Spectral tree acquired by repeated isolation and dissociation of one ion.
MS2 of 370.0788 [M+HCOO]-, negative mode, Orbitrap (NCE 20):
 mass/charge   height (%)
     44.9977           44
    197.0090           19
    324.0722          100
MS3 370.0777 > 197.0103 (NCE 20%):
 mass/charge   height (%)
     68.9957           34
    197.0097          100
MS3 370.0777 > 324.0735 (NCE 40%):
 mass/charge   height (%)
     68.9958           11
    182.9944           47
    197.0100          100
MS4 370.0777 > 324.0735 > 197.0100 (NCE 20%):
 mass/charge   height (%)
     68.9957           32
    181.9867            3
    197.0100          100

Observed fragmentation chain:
C13H16ClF3N3O4- -(C7H11NO4)-> C6H5ClF3N2-
C13H16ClF3N3O4- -(CH2O2)-> C12H14ClF3N3O2- -(C6H9NO2)-> C6H5ClF3N2-
{"formula": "C12H15ClF3N3O2", "name": "2-[4-chloro-5-methyl-3-(trifluoromethyl)-1H-pyrazol-1-yl]-N-(tetrahydro-2-furanylmethyl)acetamide", "smiles": "Cc1c(Cl)c(C(F)(F)F)nn1CC(=O)NCC1CCCO1"}
